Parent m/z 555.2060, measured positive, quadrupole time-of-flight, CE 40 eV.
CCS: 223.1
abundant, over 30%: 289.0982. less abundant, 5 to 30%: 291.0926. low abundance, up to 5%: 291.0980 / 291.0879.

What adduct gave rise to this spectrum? [2M+Na]+. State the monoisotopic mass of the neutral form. 266.1089. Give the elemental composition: C13H18N2O2S. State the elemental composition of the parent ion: C26H36N4NaO4S2+. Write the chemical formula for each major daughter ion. 289.0982 C13H18N2NaO2S+.
